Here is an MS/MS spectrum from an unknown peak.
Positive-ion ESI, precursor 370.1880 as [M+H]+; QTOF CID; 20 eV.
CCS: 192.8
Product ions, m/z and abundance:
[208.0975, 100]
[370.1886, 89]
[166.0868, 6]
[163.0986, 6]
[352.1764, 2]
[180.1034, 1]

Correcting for [M+H]+, the parent compound comes out at 370.1880 - 1.0073 = 369.1807 Da.
Accurate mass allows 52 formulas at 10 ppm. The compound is C19H23N5O3 (+1.7 ppm, 11 rings plus double bonds).
Fragments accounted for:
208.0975 C11H14NO3+, loss of C8H10N4
166.0868 C9H12NO2+, loss of C10H12N4O
163.0986 C8H11N4+, loss of C11H13NO3
The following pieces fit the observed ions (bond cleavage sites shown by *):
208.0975 *C(=O)CCN1C(=O)C2CCCCC2C1=O
166.0868 *CN1C(=O)C2CCCCC2C1=O
163.0986 *Nc1cnc2c(c1)c(C)nn2C
Formula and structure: C19H23N5O3; C1(=O)C2CCCCC2C(=O)N1CCC(=O)Nc1cnc2c(c1)c(C)nn2C
